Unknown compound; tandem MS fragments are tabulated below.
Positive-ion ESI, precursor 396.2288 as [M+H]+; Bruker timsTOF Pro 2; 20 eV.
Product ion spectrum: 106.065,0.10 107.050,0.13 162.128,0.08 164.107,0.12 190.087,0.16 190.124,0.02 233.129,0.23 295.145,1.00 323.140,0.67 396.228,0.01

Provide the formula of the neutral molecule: C23H29N3O3. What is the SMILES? CCN(CC)C(=O)C(NC(=O)N(Cc1cccc(O)c1)C1CC1)c1ccccc1.
